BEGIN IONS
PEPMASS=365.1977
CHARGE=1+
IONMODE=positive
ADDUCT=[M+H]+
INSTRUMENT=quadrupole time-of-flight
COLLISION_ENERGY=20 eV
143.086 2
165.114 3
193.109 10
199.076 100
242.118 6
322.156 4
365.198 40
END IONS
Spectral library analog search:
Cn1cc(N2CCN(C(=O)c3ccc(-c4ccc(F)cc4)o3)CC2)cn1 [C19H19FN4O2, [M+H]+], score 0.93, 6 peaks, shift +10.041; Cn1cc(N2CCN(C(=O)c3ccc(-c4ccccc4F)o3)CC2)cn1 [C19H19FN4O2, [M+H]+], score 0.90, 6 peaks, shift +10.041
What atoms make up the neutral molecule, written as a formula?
C21H24N4O2
Identify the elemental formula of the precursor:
C21H25N4O2+
Annotate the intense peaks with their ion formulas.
322.156 C19H20N3O2+, 242.118 C15H16NO2+, 199.076 C13H11O2+, 193.109 C9H13N4O+, 165.114 C8H13N4+
Can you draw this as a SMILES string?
C1CN(C(=O)c2ccc(-c3ccc(CC)cc3)o2)CCN1c1cnn(C)c1
